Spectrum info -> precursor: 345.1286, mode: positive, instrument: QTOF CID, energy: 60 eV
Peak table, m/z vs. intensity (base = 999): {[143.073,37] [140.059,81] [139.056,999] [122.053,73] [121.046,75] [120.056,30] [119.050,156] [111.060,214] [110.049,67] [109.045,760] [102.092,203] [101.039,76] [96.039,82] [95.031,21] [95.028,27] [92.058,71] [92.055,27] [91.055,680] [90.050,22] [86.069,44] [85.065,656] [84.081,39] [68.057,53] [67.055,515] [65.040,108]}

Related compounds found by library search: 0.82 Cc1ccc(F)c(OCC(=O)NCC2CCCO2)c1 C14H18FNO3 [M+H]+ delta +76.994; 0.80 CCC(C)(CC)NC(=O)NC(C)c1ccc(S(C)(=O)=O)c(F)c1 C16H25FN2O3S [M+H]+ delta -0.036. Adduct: [M+H]+. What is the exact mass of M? 344.1206. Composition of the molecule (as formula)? C15H21FN2O4S. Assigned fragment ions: 122.053 C8H7F+, 121.046 C8H6F+, 109.045 C7H6F+, 102.092 C5H12NO+, 101.039 C8H5+, 91.055 C7H7+, 85.065 C5H9O+, 67.055 C5H7+. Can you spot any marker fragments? 109.045 = fluorobenzyl; 91.055 = benzyl/tropylium. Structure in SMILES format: CC(NC(=O)NC1CCOCC1)c1ccc(S(C)(=O)=O)c(F)c1.
